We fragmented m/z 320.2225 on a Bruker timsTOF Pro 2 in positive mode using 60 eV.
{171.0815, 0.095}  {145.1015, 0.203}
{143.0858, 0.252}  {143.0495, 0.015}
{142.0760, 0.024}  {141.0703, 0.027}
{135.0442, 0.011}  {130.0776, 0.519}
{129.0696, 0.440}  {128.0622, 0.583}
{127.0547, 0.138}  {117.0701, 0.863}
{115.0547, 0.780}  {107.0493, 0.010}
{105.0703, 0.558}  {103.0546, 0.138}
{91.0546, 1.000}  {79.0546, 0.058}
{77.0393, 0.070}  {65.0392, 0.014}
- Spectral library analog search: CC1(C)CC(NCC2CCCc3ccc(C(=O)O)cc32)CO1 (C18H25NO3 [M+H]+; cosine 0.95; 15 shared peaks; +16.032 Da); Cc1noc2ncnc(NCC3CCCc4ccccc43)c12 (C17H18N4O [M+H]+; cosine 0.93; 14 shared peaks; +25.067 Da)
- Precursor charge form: [M+H]+
- If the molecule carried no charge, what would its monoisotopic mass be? 319.2147
- Formula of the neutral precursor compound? C19H29NO3
- Ion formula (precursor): C19H30NO3+
- Assign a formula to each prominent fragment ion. 143.0858 C11H11+; 130.0776 C10H10+; 129.0696 C10H9+; 128.0622 C10H8+; 117.0701 C9H9+; 115.0547 C9H7+; 105.0703 C8H9+; 91.0546 C7H7+
- Is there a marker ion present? 91.0546 = benzyl/tropylium
- Output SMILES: OC(=O)c1ccc2c(c1)C(CNC(COC)CC(C)C)CCC2
